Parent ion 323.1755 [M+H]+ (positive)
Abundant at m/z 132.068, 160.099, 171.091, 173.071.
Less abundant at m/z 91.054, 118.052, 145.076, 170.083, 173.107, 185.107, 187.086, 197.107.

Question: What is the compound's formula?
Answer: C20H22N2O2
Question: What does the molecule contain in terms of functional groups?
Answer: benzene ring; imidazole
Question: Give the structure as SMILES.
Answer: Cc1ccccc1OCCn1c(C2CCCO2)nc2ccccc21
Question: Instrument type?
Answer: Orbitrap ID-X
Question: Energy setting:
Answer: NCE 60
